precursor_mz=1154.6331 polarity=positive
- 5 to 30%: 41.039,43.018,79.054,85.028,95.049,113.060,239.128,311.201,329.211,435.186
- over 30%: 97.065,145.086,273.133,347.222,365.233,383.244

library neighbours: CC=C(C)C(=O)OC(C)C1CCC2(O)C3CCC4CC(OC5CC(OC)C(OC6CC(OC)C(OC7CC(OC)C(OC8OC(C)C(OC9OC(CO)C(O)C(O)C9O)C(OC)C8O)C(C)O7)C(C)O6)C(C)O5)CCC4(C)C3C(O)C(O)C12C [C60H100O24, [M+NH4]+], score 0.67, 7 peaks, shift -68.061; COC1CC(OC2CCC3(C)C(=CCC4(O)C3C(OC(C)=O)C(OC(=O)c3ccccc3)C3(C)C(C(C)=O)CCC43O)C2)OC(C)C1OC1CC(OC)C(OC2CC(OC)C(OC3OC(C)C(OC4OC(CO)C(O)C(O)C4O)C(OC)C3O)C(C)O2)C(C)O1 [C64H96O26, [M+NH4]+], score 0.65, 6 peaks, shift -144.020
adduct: [M+NH4]+
formula: C55H92O24
class: Steroidal glycosides
smiles: COC1CC(OC2CCC3(C)C(=CCC4(O)C3C(O)C(O)C3(C)C(C(C)O)CCC43O)C2)OC(C)C1OC1CC(OC)C(OC2CC(OC)C(OC3OC(C)C(OC4OC(CO)C(O)C(O)C4O)C(OC)C3O)C(C)O2)C(C)O1
instrument: Orbitrap ID-X, MSn scans merged into one pseudo-MS2
collision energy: merged NCE 15/20/40/60
